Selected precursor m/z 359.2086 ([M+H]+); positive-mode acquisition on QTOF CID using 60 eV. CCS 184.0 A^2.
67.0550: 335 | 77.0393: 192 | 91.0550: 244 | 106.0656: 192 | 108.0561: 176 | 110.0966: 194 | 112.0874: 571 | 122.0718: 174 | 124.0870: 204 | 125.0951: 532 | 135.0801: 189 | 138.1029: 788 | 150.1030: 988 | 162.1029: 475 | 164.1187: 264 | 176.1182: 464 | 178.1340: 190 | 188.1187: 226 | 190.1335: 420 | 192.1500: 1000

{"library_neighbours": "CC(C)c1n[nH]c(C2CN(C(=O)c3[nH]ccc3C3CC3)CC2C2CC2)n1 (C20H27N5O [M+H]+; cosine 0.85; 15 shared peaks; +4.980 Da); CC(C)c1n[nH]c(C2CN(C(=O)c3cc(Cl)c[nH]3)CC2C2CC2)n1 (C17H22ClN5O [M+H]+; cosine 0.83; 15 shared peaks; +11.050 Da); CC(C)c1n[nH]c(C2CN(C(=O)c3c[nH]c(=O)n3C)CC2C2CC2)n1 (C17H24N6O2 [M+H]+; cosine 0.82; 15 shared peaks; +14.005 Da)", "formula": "C19H26N4O3", "groups": "carboxylic acid, amide, pyrrolidine", "smiles": "CC(C)c1n[nH]c(C2CN(C(=O)C3(C(=O)O)CC=CC3)CC2C2CC2)n1"}
